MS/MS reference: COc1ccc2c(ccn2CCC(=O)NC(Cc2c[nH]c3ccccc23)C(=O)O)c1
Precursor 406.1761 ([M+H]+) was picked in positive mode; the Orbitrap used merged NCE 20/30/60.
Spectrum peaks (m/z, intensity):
m/z 160.0754, 100 / 188.0707, 30 / 130.0650, 26 / 145.0517, 20 / 117.0568, 20 / 406.1766, 18 / 202.0864, 17 / 146.0596, 10 / 205.0973, 8 / 159.0915, 7 / 360.1706, 7 / 132.0803, 4 / 170.0597, 4 / 229.0973, 4 / 118.0646, 3 / 231.1130, 3.
